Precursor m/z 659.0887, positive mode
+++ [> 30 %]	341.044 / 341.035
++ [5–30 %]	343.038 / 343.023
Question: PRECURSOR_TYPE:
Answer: [2M+Na]+
Question: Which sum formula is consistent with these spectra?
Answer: C12H12F2N2O4S
Question: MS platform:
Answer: Bruker timsTOF Pro 2
Question: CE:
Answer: 20 eV
